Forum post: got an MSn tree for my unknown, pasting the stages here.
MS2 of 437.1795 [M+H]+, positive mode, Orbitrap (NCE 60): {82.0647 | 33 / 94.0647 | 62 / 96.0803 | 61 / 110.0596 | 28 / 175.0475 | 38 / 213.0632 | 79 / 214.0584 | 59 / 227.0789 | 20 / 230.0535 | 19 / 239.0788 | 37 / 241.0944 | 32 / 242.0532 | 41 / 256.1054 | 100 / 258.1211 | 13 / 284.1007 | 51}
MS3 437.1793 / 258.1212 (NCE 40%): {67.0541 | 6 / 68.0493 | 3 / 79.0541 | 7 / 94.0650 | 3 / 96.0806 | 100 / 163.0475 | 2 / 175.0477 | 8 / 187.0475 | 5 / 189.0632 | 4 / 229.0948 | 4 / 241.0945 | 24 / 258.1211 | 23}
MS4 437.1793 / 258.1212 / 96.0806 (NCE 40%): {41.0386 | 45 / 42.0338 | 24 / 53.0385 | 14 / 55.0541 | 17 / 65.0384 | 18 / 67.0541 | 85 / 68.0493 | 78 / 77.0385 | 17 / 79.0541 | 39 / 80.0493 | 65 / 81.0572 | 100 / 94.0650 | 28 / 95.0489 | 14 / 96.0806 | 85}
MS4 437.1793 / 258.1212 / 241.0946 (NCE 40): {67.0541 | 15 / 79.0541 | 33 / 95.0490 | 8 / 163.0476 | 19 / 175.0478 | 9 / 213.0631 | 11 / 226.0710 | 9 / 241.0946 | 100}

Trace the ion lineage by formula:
C21H24F3N4O3+, minus C9H9NO3 gives C12H15F3N3+, minus C6H5F3N2 gives C6H10N+
C21H24F3N4O3+, minus C9H9NO3 gives C12H15F3N3+, minus H3N gives C12H12F3N2+
Q: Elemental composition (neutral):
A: C21H23F3N4O3
Q: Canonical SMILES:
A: COc1cccc(NC(=O)N2CCC3CN(c4ccc(C(F)(F)F)cn4)CC32)c1OC
